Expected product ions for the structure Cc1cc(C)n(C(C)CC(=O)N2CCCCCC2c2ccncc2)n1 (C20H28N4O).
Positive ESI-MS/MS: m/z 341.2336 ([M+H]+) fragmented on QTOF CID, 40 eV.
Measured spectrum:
dominant	245.166 [C15H21N2O+] 203.119 [C12H15N2O+] 177.139 [C11H17N2+]
intermediate	97.077 [C5H9N2+] 84.082 [C5H10N+] 160.113 [C11H14N+] 176.132 [C11H16N2+] 165.103 [C9H13N2O+]
CCS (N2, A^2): 185.5
